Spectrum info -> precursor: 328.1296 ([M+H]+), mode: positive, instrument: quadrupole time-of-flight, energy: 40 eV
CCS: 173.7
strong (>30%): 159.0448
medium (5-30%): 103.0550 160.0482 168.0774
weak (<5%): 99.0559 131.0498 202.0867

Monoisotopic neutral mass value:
327.1219
Ion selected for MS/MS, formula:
C17H18N3O4+
Identify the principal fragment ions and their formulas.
202.0867 C12H12NO2+; 168.0774 C7H10N3O2+; 159.0448 C10H7O2+; 103.0550 C8H7+; 99.0559 C4H7N2O+
Label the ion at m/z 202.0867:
C12H12NO2+
What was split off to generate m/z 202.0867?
C5H6N2O2
Top-ranked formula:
C17H17N3O4
Degrees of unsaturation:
11
Functional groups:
amide, benzene ring, morpholine, furan
Connectivity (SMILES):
c12ccccc1oc(C(=O)N1CCOC(c3nnc(C)o3)C1)c2C
